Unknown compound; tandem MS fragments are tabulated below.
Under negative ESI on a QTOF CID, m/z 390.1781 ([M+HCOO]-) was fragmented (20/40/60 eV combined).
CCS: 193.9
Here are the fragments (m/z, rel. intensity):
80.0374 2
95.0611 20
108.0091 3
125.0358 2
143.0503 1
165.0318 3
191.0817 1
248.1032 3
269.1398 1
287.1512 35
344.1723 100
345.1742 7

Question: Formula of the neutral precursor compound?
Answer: C17H23N5O3
Question: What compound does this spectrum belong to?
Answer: 1-{2-[3-(2-ethyl-1H-imidazol-1-yl)piperidin-1-yl]-2-oxoethyl}-3-methyl-1,2,3,4-tetrahydropyrimidine-2,4-dione
Question: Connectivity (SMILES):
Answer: Cn1c(=O)ccn(CC(=O)N2CCCC(n3ccnc3CC)C2)c1=O
